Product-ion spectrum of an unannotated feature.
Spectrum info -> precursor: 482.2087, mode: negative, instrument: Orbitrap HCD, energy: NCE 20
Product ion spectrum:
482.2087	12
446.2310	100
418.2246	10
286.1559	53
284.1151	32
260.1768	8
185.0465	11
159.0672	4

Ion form [M+Cl]-; neutral M computed as 482.2087 - 34.9694 = 447.2393.
Candidate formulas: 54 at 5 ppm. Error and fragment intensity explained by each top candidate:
C19H32F3N7S +0.2 ppm, 100%
C21H30FN7O3 -0.3 ppm, 100%
C24H29N7O2 +2.3 ppm, 100%
Tie-break: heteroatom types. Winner C24H29N7O2 (+2.3 ppm, RDBE 14); runner-up C19H32F3N7S needs more element kinds.
Peak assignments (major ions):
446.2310 C24H28N7O2-, loss of hydrogen chloride (ClH)
286.1559 C16H20N3O2-, loss of C8H9ClN4
284.1151 C14H14N5O2-, loss of C10H15ClN2
260.1768 C15H22N3O-, loss of C9H7ClN4O
185.0465 C9H5N4O-, loss of C15H24ClN3O
159.0672 C8H7N4-, loss of C16H22ClN3O2
Here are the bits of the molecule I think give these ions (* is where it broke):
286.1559 *C(=O)NC(CCC)C(=O)Nc1cccc(N2CCCC2)c1
284.1151 *C(=O)C(CCC)NC(=O)Cc1ccc(-n2cnnn2)cc1
260.1768 *NC(CCC)C(=O)Nc1cccc(N2CCCC2)c1
185.0465 *C(=O)Cc1ccc(-n2cnnn2)cc1
The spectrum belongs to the C24H29N7O2 compound CCCC(NC(=O)Cc1ccc(-n2cnnn2)cc1)C(=O)Nc1cccc(N2CCCC2)c1.
